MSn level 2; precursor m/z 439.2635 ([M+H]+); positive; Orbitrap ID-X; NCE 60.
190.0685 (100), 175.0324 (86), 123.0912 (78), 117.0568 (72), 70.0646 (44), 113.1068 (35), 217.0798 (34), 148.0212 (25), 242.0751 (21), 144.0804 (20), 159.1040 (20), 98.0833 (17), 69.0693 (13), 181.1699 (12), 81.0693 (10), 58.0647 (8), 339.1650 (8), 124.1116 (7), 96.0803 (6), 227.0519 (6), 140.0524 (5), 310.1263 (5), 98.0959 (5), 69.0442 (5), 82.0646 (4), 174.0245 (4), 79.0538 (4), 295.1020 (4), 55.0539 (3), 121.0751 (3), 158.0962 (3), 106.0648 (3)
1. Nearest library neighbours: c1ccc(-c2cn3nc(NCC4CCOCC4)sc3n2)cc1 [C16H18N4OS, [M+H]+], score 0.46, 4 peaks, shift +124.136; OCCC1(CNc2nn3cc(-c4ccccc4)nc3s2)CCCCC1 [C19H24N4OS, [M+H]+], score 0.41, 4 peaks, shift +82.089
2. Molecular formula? C24H34N6S
3. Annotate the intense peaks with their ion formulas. 123.0912 C7H11N2+; 113.1068 C6H13N2+; 70.0646 C4H8N+
4. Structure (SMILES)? N1(CC2CCN(c3nn4cc(-c5ccc(C(C)C)cc5)nc4s3)CC2)CCN(C)CC1
